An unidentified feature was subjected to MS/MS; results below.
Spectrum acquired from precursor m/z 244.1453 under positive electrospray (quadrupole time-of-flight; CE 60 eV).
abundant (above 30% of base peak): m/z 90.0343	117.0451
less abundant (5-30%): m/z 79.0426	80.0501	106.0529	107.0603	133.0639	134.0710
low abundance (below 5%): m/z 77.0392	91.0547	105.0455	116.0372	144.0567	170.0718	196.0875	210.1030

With [M+H]+ as the ion type, we get M = 244.1453 - 1.0073 = 243.1380.
8 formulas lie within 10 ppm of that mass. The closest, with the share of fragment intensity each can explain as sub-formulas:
C11H18FN3O2 -1.2 ppm, 27%
C12H22NO2P -3.3 ppm, 15%
C14H17N3O +3.5 ppm, 98%
C13H22ClNO -4.0 ppm, 10%
C7H14FN9 +9.9 ppm, 53%
Assigned: C14H17N3O; ppm error +3.5; rings + double bonds 8.
Fragments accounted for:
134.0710 C7H8N3+, loss of C7H10O
117.0451 C7H5N2+, loss of C7H13NO
90.0343 C6H4N+, loss of C8H14N2O
80.0501 C5H6N+, loss of C9H12N2O
77.0392 C6H5+, loss of C8H13N3O
Annotated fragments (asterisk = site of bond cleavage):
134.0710 *Nc1cc2cc[nH]c2cn1
117.0451 *c1cc2cc[nH]c2cn1
Note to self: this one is C(=O)(Nc1cc2cc[nH]c2cn1)C(C)CC(=C)C, C14H17N3O.
